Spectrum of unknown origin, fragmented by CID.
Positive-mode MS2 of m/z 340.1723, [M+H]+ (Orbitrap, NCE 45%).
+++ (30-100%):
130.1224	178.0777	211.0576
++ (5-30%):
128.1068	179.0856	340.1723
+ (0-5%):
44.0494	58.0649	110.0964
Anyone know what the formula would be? C21H25NOS
Candidate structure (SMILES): CN1CCCC(OC2c3ccccc3CSc3ccccc32)CC1
